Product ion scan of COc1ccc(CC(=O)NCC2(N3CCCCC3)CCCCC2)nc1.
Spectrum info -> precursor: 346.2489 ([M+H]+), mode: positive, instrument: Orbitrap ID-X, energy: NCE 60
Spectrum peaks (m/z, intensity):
67.054, 15 | 86.096, 78 |
94.065, 7 | 95.085, 54 |
112.112, 22 | 122.060, 17 |
124.076, 9 | 150.055, 100
